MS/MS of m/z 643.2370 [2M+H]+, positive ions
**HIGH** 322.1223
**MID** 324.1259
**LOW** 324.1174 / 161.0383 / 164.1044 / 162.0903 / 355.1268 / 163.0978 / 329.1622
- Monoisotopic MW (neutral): 321.1147
- Formula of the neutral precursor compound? C15H19N3O3S
- Parent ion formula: C30H39N6O6S2+
- Interpreted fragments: 322.1223 C15H20N3O3S+
- Please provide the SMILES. S(=O)(=O)(c1c(C)n[nH]c1C)N1CC(C)Oc2cc(C)ccc21
- Instrument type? Bruker timsTOF Pro 2
- CE: 20 eV
- CCS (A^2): 242.3
